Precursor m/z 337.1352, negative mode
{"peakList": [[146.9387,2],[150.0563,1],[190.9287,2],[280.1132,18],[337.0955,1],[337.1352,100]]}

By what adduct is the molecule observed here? [M-H]-
From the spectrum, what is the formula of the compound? C15H22N4O3S
Candidate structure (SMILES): Cc1nnc(-c2c(C)[nH]c(C)c2S(=O)(=O)N2CCCC(C)C2)o1
MS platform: Orbitrap ID-X
CE: NCE 20%
